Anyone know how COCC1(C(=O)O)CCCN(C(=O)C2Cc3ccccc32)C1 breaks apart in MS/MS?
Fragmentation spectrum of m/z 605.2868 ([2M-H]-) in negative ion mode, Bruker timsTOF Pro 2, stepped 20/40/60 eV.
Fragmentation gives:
mass_to_charge = np.array([302.139, 172.097, 226.124, 258.148, 172.090, 130.042])
I = np.array([100.0, 8.5, 5.4, 4.0, 2.2, 2.2])
annotation = ["C17H20NO4-", "C8H14NO3-", "C15H16NO-", "C16H20NO2-", "C12H12O-", "C9H6O-"]
Ion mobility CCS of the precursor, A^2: 257.1
